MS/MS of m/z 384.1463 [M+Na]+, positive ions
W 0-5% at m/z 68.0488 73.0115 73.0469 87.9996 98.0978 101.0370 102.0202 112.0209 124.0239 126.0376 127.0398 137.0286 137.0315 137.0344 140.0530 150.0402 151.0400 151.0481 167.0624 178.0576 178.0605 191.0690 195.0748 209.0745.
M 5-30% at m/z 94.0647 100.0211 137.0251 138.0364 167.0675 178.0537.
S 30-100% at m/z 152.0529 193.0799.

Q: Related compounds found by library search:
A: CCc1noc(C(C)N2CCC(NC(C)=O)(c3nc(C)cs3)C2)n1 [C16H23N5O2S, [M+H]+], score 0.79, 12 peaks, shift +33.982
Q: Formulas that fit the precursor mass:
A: C17H23N5O2S (-0.5 ppm), C9H25ClFN9OS (-1.3 ppm), C16H28Cl2F3N (+5.5 ppm), C13H25F2NO8 (+6.2 ppm); 65 CHNOPSFCl formulas within 10 ppm
Q: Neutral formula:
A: C17H23N5O2S
Q: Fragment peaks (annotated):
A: 193.0799 C10H13N2S+, 152.0529 C8H10NS+, 94.0647 C6H8N+
Q: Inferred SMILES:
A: CC(=O)NC1(c2nc(C)cs2)CCN(C(C)c2nc(C3CC3)no2)C1
Q: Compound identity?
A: N-{1-[1-(3-cyclopropyl-1,2,4-oxadiazol-5-yl)ethyl]-3-(4-methyl-1,3-thiazol-2-yl)pyrrolidin-3-yl}acetamide
Q: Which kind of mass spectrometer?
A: Bruker timsTOF Pro 2
Q: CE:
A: 60 eV
Q: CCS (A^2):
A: 192.4
